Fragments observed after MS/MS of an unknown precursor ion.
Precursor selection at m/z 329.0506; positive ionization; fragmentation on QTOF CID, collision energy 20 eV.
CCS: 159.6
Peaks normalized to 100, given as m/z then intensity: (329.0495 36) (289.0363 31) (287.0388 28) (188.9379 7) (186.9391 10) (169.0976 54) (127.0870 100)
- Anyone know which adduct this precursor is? [M+H]+
- Which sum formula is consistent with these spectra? C13H17BrN2O3
- Identify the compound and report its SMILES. CC(=O)N1CCCN(C(=O)c2oc(Br)cc2C)CC1
- Identity: 1-[4-(5-bromo-3-methylfuran-2-carbonyl)-1,4-diazepan-1-yl]ethan-1-one
